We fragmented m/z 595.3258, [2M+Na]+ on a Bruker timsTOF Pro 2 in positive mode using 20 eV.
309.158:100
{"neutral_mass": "286.1681", "formula": "C17H22N2O2", "fragments": "309.158 C17H22N2NaO2+"}
